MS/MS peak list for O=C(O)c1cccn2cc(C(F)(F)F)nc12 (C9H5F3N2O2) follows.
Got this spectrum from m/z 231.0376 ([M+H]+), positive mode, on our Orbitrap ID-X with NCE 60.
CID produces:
(96.0244,5%) (112.0393,16%)
(114.0350,6%) (165.0260,26%) [C8H3F2N2+]
(183.0365,18%) [C8H5F2N2O+] (185.0321,100%) [C8H4F3N2+]
(203.0428,5%) [C8H6F3N2O+] (231.0375,18%) [C9H6F3N2O2+]
